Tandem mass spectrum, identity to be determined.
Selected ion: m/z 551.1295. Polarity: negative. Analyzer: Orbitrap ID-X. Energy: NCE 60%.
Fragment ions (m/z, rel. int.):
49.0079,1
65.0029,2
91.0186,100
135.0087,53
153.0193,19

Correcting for [M-H]-, the parent compound comes out at 551.1295 + 1.0073 = 552.1368 Da.
Even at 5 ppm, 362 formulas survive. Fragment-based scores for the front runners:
C22H24F4N2O10 +0.1 ppm, 100%
C26H19F3N6O5 -0.2 ppm, 100%
C21H25N6O10P -0.4 ppm, 100%
C28H23ClF2N4O4 -1.5 ppm, 100%
Same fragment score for C28H23ClF2N4O4 and C22H24F4N2O10; reported formula C28H23ClF2N4O4 (error -1.5 ppm, RDBE 18).
Main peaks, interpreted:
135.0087 C7H3O3-, loss of C21H19ClF2N4O
91.0186 C6H3O-, loss of C22H19ClF2N4O3
Bond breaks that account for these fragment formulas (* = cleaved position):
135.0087 *C(=O)c1ccc(O)cc1O
Result: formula C28H23ClF2N4O4, SMILES c1(-c2nc(Cl)ncc2C)ccc(N(Cc2ccc(CNC(=O)C(F)F)cc2)C(=O)c2ccc(O)cc2O)cc1
Which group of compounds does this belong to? Anilides
